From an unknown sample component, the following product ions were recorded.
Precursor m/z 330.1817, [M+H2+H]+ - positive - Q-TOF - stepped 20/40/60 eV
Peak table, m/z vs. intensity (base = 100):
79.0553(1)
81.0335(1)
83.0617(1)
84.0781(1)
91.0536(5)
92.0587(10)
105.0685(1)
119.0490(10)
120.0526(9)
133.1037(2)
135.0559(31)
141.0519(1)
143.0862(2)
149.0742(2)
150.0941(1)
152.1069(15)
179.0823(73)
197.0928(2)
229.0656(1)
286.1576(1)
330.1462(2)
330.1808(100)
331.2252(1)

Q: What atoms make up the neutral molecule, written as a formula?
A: C18H21N3O3
Q: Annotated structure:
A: Cc1ccccc1C(=O)N1CCOC(C)C1c1nc(C2CC2)no1
Q: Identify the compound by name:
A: (2R,3S)-3-(3-cyclopropyl-1,2,4-oxadiazol-5-yl)-2-methyl-4-(2-methylbenzoyl)morpholine
